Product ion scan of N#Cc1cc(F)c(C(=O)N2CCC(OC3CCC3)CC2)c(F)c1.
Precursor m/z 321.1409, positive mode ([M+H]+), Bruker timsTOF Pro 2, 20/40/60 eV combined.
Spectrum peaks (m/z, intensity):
strong (>30%): 166.0107 249.0842
medium (5-30%): 138.0157 267.0950 321.1419
weak (<5%): 88.0190 195.0373
